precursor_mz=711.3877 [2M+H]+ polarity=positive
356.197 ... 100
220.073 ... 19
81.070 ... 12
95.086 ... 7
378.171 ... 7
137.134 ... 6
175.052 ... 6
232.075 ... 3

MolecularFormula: C20H25N3O3. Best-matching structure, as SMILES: CC1CCN(C(=O)COc2nnc(-c3ccccc3)o2)C2CCCCC12. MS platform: Bruker timsTOF Pro 2. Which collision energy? 20/40/60 eV combined. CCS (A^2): 270.4.
